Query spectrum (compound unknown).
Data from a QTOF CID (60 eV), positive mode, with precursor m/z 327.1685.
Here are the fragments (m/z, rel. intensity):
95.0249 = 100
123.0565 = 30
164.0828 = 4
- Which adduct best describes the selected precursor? [M+H]+
- Anyone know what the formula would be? C15H18N8O
- Enter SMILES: CCn1cc(C(=O)N2CCN(c3cncc4ncnn34)CC2)cn1
